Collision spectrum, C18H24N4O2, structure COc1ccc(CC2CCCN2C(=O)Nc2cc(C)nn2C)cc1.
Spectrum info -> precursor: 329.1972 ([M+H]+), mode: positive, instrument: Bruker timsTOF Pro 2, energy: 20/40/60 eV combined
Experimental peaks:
329.1979	0.21 (C18H25N4O2+);
218.1177	0.06 (C13H16NO2+);
192.1390	0.45 (C12H18NO+);
175.1107	0.05 (C12H15O+);
147.0809	0.03 (C10H11O+);
138.0667	1.00 (C6H8N3O+);
121.0652	0.27 (C8H9O+);
110.0716	0.05 (C5H8N3+);
91.0543	0.04 (C7H7+);
69.0448	0.03 (C3H5N2+)
CCS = 175.9
